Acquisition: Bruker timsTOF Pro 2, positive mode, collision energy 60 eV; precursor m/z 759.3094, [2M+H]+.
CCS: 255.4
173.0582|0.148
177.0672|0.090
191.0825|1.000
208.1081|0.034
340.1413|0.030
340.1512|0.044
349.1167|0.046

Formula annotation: C19H20F3N3O2. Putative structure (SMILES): CNC(=O)c1cccc(CNC(=O)NC(C)c2ccc(C(F)(F)F)cc2)c1. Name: N-methyl-3-[({[(1R)-1-[4-(trifluoromethyl)phenyl]ethyl]carbamoyl}amino)methyl]benzamide.
